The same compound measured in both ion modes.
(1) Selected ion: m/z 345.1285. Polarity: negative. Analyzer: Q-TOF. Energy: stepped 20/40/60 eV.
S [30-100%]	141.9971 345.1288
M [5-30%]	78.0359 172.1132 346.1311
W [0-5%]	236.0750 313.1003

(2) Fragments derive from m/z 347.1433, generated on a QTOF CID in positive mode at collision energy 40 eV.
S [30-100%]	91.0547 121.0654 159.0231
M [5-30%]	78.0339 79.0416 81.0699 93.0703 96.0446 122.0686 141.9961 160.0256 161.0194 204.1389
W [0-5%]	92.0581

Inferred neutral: 346.1358 from 345.1285 as [M-H]-, 346.1360 from 347.1433 as [M+H]+
{"formula": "C18H22N2O3S", "fragments": "from the [M+H]+ precursor, 121.0654 C8H9O+, 93.0703 C7H9+, 91.0547 C7H7+, 79.0416 C5H5N+, 78.0339 C5H4N+", "smiles": "COc1ccccc1C1(CNS(=O)(=O)c2cccnc2)CCCC1"}
